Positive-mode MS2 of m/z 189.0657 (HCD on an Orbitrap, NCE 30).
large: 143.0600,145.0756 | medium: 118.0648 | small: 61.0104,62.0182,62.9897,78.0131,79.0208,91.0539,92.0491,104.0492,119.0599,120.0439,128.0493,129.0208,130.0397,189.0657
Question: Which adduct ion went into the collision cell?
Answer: [M+H]+
Question: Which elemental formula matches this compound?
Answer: C10H8N2O2
Question: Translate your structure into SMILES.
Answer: O=C(O)c1nc2ccccc2nc1C
